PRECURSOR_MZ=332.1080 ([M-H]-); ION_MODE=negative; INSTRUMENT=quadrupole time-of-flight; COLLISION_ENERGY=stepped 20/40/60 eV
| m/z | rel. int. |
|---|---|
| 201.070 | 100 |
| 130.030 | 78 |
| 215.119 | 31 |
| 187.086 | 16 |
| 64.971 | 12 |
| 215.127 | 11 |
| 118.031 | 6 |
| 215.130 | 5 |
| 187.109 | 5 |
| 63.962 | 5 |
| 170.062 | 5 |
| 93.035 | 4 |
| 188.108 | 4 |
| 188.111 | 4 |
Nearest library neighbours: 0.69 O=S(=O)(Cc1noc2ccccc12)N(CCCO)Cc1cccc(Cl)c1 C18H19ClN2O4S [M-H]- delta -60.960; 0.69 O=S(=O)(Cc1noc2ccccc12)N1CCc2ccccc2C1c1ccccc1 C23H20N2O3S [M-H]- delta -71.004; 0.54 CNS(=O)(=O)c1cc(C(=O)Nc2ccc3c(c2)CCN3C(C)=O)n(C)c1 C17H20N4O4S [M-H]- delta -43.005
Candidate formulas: C10H25Cl2N5OS (-1.2 ppm), C16H19N3O3S (+1.7 ppm), C15H21ClFNO4 (+2.9 ppm), C13H23N3O3S2 (-8.4 ppm); 67 CHNOPSFCl formulas within 10 ppm
Neutral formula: C16H19N3O3S
Give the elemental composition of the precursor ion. C16H18N3O3S-
Structure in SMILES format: N#CCCN(CC1CCC1)S(=O)(=O)Cc1noc2ccccc12
